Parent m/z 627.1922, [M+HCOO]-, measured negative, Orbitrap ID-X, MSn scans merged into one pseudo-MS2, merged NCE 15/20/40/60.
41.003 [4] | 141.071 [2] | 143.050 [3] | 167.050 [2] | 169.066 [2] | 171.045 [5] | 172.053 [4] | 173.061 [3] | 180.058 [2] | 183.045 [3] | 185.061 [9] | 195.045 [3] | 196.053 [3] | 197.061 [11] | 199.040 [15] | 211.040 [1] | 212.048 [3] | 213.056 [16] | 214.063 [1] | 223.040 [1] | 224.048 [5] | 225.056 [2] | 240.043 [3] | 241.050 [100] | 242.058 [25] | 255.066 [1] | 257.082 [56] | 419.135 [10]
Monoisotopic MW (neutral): 582.1949
What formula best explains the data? C27H34O14
Major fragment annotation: 257.082 C15H13O4-, 242.058 C14H10O4-, 241.050 C14H9O4-
Degrees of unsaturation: 11
Name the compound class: Phenylpropanoids and polyketides > Stilbenes
Biosynthetic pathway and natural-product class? Shikimates and Phenylpropanoids > Stilbenoids
List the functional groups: phenol; alcohol; methoxy; glycoside; benzene ring
What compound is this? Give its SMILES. COc1cc(C=Cc2cc(O)cc(OC3OC(CO)C(O)C(O)C3O)c2)ccc1OC1OC(CO)C(O)C(O)C1O
Which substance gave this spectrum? Gnetifolin K
